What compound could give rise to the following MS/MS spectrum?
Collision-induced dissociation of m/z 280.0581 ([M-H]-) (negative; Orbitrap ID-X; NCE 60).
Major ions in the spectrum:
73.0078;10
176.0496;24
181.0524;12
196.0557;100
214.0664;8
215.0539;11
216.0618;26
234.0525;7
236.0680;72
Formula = C14H10F3NO2
Smiles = c1(C(F)(F)F)ccc(Nc2ccc(C(=O)O)cc2)cc1
Name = 4-((4-(Trifluoromethyl)phenyl)amino)benzoic acid
